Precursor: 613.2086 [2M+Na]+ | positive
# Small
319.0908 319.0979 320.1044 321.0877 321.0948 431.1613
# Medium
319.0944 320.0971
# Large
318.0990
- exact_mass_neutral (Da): 295.1088
- Deduce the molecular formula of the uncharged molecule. C14H18ClN3O2
- MS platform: Bruker timsTOF Pro 2
- CE: 20/40/60 eV combined
- CCS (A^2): 236.8
